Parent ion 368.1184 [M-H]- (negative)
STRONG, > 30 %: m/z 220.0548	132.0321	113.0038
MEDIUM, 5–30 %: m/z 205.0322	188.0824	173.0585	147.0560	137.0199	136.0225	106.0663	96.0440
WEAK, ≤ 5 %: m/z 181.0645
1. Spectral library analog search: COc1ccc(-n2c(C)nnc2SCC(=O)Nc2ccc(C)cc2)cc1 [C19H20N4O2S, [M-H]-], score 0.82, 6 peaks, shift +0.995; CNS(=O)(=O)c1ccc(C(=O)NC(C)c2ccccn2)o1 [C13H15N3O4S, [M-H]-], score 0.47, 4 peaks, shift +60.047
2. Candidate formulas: C18H19N5O2S (-0.7 ppm), C13H23NO11 (-3.9 ppm), C25H20ClN (-7.5 ppm); 90 CHNOPSFCl formulas within 10 ppm
3. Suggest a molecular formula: C18H19N5O2S
4. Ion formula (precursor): C18H18N5O2S-
5. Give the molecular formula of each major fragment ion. 220.0548 C10H10N3OS-, 188.0824 C10H10N3O-, 147.0560 C8H7N2O-
6. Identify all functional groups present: amide; methoxy; thioether; benzene ring; pyridine
7. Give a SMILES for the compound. COc1ccc(-n2c(C)nnc2SCC(=O)NCc2cccnc2)cc1
8. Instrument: Bruker timsTOF Pro 2
9. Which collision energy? 40 eV
10. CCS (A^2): 193.9
